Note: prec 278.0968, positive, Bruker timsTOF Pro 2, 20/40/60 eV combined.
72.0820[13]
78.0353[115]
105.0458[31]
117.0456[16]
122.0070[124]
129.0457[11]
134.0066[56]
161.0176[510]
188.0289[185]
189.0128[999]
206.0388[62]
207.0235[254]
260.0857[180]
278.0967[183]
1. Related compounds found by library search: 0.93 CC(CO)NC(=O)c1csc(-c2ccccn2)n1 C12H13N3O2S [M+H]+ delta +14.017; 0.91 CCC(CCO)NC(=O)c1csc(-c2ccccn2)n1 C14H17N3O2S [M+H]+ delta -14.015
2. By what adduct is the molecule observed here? [M+H]+
3. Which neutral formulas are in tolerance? C21H11N (+1.4 ppm), C13H15N3O2S (+3.7 ppm), C15H13F2NO2 (-6.9 ppm), C6H18ClFN5O2P (+8.9 ppm); 32 CHNOPSFCl formulas within 10 ppm
4. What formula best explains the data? C13H15N3O2S
5. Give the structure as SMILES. CCC(CO)NC(=O)c1csc(-c2ccccn2)n1
